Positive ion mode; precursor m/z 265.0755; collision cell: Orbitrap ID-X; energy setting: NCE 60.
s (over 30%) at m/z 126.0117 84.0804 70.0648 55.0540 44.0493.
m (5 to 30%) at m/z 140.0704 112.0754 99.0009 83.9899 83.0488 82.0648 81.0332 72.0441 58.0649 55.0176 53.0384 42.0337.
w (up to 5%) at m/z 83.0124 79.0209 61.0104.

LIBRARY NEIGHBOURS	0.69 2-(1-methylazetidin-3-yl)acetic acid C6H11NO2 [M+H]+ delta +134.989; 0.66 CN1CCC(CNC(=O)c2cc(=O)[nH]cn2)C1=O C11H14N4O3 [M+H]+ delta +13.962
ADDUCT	[M+H]+
FORMULA	C11H12N4O2S
PRECURSOR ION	C11H13N4O2S+
GROUPS	lactam
SMILES	CN1CCCC(c2nc(-c3ccsn3)no2)C1=O
